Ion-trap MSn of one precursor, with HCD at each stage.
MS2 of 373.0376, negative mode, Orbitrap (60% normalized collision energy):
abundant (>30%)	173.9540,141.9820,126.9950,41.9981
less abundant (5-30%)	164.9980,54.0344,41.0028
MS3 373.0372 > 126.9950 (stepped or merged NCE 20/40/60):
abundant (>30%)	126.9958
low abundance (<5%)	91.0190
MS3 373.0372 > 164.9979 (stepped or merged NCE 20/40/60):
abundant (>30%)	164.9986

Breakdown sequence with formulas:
C13H14ClN4O5S- -(C7H10N4O4S)-> C6H4ClO-
adduct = [M-H]-
formula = C13H15ClN4O5S
smiles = COCCOc1ccc(Cl)cc1S(=O)(=O)NC(=O)c1cnnn1C
